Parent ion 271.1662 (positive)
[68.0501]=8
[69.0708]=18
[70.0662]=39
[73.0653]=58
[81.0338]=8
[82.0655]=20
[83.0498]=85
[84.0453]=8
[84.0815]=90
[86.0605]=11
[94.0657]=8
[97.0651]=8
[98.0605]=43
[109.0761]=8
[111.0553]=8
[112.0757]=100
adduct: [M+H]+
formula: C13H22N2O4
precursor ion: C13H23N2O4+
diagnostic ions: 84.0815 = tetrahydropyridinium (piperidine type)
smiles: CN1CC(NC(=O)CC(C)(C)CC(=O)O)CCC1=O
name: 3,3-dimethyl-4-[(1-methyl-6-oxopiperidin-3-yl)carbamoyl]butanoic acid
instrument: Bruker timsTOF Pro 2
collision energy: 60 eV
ccs: 161.6
